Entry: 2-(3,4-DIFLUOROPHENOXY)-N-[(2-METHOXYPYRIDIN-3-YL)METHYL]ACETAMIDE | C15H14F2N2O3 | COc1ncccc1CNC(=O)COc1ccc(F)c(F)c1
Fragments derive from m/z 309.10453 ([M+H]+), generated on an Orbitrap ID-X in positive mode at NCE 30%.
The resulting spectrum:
94.06491:9[C6H8N+] 108.04416:12[C6H6NO+] 110.05985:35[C6H8NO+] 121.05201:4[C7H7NO+] 122.05982:100[C7H8NO+] 123.05509:8[C6H7N2O+] 123.06752:3[C7H9NO+] 149.04719:3[C8H7NO2+] 149.07075:13[C8H9N2O+] 151.08640:10[C8H11N2O+] 165.06578:3[C8H9N2O2+] 309.10442:34[C15H15F2N2O3+]
